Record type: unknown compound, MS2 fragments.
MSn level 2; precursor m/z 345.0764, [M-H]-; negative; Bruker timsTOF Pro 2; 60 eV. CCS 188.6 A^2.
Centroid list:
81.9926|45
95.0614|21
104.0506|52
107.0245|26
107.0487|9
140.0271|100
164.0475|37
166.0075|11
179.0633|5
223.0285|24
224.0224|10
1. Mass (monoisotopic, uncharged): 346.0833
2. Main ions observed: 166.0075 C8H5ClNO-, 140.0271 C7H7ClN-, 107.0245 C5H3N2O-, 104.0506 C7H6N-, 95.0614 C5H7N2-
3. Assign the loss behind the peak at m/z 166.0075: C8H9N3O2
4. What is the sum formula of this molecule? C16H15ClN4O3
5. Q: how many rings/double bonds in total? 11
6. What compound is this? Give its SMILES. CCn1cc(C#N)c(=O)n(CC(=O)Nc2ccc(C)cc2Cl)c1=O
